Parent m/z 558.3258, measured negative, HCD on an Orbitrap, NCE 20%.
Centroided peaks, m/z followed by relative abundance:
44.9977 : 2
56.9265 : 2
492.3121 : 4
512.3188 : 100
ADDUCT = [M+HCOO]-
CANDIDATE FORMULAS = C29H41F2N5O (-0.6 ppm), C24H53ClN3O2PS (-1.7 ppm), C28H45F2NO5 (+2.0 ppm), C23H46ClF2N5O3 (+3.6 ppm), C29H46F3NOS (+4.6 ppm); 46 CHNOPSFCl formulas within 5 ppm
FORMULA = C29H41F2N5O
FRAGMENTS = 512.3188 C29H40F2N5O-; 492.3121 C29H39FN5O-
RDBE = 11
SMILES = Cc1nnc(C(C)C)n1C1CC2CCC(C1)N2CCC(NC(=O)C1CCC(F)(F)CC1)c1ccccc1
NAME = Maraviroc
